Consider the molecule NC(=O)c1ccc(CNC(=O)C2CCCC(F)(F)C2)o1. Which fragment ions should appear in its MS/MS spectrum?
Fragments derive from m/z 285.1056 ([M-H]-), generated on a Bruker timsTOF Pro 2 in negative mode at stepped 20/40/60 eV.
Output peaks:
mz = { 110.024,120.044,165.029,194.098,243.077,245.093,265.100,285.107 };
abundance = { 3.7,2.2,13.8,3.0,5.4,26.0,100.0,11.6 };
label = ["C5H4NO2-","C7H6NO-","C7H5N2O3-","C11H13FNO-","","C13H13N2O3-","C13H14FN2O3-","C13H15F2N2O3-"]
CCS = 168.6
